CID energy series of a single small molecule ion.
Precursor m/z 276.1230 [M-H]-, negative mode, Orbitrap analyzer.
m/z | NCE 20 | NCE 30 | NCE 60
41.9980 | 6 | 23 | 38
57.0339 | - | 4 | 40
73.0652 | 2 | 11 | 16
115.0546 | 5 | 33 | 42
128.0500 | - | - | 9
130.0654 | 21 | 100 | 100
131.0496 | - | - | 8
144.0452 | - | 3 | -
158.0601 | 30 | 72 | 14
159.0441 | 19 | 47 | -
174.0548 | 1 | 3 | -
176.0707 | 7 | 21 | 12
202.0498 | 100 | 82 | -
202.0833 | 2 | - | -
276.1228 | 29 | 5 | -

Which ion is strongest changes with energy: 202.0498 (C11H8NO3-) at the low end, 130.0654 (C9H8N-) at the high end.
1. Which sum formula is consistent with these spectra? C15H19NO4
2. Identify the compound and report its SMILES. CC(C)(C)OC(=O)N1Cc2ccccc2CC1C(=O)O
3. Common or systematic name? Boc-D-Tic-OH
